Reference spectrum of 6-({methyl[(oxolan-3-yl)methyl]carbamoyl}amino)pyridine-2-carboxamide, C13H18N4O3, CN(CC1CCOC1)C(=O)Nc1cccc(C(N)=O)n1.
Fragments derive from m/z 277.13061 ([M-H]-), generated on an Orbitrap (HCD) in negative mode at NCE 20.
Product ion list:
high (above 30% of base peak): 162.03012
mid (5-30%): 41.99807 234.12392 277.12988
